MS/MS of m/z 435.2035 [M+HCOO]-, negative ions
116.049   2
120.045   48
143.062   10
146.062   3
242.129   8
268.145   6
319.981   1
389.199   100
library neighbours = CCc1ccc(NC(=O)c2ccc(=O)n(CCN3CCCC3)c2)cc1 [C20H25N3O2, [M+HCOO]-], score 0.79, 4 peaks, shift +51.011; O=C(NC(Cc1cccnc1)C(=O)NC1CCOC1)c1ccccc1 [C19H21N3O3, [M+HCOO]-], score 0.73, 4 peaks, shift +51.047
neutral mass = 390.2056
formula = C23H26N4O2
neutral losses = CH2O2 (formic acid from the adduct) to 389.199
groups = amide; tertiary amine; nitrile; benzene ring; piperazine
smiles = CC(CC(=O)N1CCN(Cc2ccc(C#N)cc2)CC1)NC(=O)c1ccccc1
instrument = Bruker timsTOF Pro 2
collision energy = stepped 20/40/60 eV
ccs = 204.6
